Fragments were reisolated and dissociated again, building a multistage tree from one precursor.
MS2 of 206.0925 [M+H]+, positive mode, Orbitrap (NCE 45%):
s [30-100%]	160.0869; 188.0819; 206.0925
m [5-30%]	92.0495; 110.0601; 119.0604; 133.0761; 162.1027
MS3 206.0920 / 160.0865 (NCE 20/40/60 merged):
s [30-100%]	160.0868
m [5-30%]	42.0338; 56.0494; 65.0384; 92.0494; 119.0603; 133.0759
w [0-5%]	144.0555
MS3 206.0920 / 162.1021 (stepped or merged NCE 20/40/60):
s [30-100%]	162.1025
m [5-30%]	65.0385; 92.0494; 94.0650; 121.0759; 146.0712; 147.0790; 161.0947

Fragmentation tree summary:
C10H12N3O2+, minus CH2O2 gives C9H10N3+
C10H12N3O2+, minus CO2 gives C9H12N3+
Write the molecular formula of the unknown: C10H11N3O2
Any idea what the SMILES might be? Cc1nc2c(cc1C(=O)O)c(C)nn2C
